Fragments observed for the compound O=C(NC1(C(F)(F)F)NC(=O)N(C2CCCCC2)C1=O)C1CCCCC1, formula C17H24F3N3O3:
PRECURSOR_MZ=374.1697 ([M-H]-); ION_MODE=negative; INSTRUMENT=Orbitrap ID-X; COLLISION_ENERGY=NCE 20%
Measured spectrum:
41.9979,8%
136.0759,4%
206.0783,20%
248.0765,49%
249.0850,4%
331.1625,100%
374.1684,7%
